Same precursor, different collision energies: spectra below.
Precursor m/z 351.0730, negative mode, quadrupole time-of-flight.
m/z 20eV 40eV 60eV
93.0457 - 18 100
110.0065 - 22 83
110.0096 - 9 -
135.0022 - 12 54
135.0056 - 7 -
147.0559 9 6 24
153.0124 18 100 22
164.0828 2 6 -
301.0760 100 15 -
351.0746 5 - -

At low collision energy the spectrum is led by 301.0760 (C14H13N4O2S-); at high energy, 93.0457 (C5H5N2-) takes over.
Adduct	[M-H]-
Fragments	301.0760 C14H13N4O2S-, 153.0124 C6H5N2OS-, 147.0559 C8H7N2O-, 135.0022 C6H3N2S-, 110.0065 C5H4NS-, 93.0457 C5H5N2-
Formula	C15H14F2N4O2S
Smiles	O=C(NCCC(=O)Nc1ccncc1)c1cccnc1SC(F)F
